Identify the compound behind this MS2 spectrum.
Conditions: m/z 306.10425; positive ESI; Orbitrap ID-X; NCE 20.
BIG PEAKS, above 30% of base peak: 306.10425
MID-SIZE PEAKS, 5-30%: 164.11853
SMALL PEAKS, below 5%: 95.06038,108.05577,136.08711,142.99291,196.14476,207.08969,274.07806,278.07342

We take [M+H]+, so the intact neutral weighs 306.10425 - 1.0073 = 305.0970 Da.
Of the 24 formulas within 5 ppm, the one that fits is C11H20N3O3PS (+2.2 ppm, RDBE 4).
Diagnostic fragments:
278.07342 C9H17N3O3PS+, loss of ethylene (C2H4)
164.11853 C9H14N3+, loss of C2H7O3PS
Each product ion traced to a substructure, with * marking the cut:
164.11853 *c1cc(C)nc(N(CC)CC)n1
Verdict: Pirimiphos-methyl, formula C11H20N3O3PS, SMILES CCN(CC)c1nc(C)cc(OP(=S)(OC)OC)n1.
